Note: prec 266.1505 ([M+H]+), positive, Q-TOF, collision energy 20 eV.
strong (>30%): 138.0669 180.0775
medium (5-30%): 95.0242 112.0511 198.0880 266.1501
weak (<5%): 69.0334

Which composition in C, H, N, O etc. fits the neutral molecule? C13H19N3O3. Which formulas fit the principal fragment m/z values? 198.0880 C8H12N3O3+; 180.0775 C8H10N3O2+; 138.0669 C6H8N3O+; 112.0511 C4H6N3O+; 95.0242 C4H3N2O+. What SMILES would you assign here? n1(CC2CCC2)nccc1C(=O)NC(C)CC(=O)O.
